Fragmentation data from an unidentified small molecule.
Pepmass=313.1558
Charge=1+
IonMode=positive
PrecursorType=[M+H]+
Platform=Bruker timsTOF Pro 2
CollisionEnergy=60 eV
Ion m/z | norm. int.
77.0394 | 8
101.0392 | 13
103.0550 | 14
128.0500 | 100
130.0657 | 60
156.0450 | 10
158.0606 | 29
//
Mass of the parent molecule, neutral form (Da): 312.1474. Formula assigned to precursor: C18H21N2O3+. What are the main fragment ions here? 158.0606 C10H8NO+; 130.0657 C9H8N+; 128.0500 C9H6N+. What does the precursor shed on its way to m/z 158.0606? C8H13NO2. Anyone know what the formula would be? C18H20N2O3. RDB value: 10. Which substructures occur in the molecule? amide, benzene ring, pyridine, morpholine. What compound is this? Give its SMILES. O=C(c1cnc2ccccc2c1)N1CCOC2(CCCOC2)C1.
